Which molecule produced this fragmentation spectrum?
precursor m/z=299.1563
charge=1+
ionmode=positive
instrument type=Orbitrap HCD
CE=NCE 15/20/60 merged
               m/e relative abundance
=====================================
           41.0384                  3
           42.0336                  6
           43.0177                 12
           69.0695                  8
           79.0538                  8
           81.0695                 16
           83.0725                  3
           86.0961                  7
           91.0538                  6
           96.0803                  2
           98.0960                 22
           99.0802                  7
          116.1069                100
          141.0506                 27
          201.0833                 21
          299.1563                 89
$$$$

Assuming [M+H]+, subtracting the adduct gives 299.1563 - 1.0073 = 298.1490 Da for the neutral.
15 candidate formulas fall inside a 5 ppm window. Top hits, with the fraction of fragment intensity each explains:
C9H22N4O7 +0.6 ppm, 87%
C15H20F2N2O2 -0.9 ppm, 100%
C18H19FN2O +3.0 ppm, 81%
C10H18N8O3 -3.9 ppm, 89%
C8H17F3N8O +4.3 ppm, 87%
Since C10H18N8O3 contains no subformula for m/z 141.0506, and C15H20F2N2O2 yields C8H7F2+, the latter is preferred.
C15H20F2N2O2 was retained as the molecular formula: -0.9 ppm, RDBE 6, best fragment agreement.
Breaking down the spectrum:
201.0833 C9H11F2N2O+, loss of C6H10O
141.0506 C8H7F2+, loss of C7H14N2O2
116.1069 C6H14NO+, loss of C9H7F2NO
98.0960 C6H12N+, loss of C9H9F2NO2
81.0695 C6H9+, loss of C9H12F2N2O2
Suggested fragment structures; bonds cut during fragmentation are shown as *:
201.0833 *NC(=O)NCc1ccc(C(F)F)cc1
141.0506 *Cc1ccc(C(F)F)cc1
116.1069 *NC1CCOC1(C)C
Record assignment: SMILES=CC1(C)OCCC1NC(=O)NCc1ccc(C(F)F)cc1; formula=C15H20F2N2O2
